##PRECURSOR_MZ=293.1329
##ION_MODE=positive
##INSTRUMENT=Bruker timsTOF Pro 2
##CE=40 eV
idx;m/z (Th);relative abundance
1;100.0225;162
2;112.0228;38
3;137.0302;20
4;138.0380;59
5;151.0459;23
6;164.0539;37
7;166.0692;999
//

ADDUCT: [M+H]+
NEUTRAL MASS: 292.1245
FORMULA: C15H20N2O2S
RDBE: 7
GROUPS: amide; thiazole
SMILES: Cc1csc(C2(NC(=O)C34COCC3C4)CCCC2)n1
